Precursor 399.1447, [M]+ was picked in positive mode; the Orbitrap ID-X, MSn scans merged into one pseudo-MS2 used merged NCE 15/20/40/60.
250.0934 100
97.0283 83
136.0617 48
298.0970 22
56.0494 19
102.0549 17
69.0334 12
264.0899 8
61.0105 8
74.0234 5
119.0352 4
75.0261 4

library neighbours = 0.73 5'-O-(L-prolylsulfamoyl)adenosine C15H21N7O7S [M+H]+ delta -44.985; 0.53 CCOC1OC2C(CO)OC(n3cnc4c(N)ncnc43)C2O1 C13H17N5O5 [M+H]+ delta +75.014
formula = C15H23N6O5S+
precursor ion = C15H23N6O5S+
np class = Carbohydrates > Nucleosides > Purine nucleos(t)ides
smiles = C[S+](CCC(N)C(=O)O)CC1OC(n2cnc3c(N)ncnc32)C(O)C1O
name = S-adenosyl-L-methionine
